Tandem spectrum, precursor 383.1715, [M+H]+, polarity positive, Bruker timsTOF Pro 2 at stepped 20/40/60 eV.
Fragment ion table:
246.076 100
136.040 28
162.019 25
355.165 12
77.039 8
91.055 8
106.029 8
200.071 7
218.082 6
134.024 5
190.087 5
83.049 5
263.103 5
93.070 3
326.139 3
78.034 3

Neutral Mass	382.1641
Precursor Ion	C20H23N4O4+
Fragments	355.165 C20H23N2O4+; 246.076 C13H12NO4+; 162.019 C8H4NO3+; 136.040 C7H6NO2+; 77.039 C6H5+
Diagnostic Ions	77.039 = phenyl
Formula	C20H22N4O4
Smiles	C#CCCC1(CCNC(=O)c2ccc(N3C(=O)CC(C)(C)C3=O)cc2O)N=N1
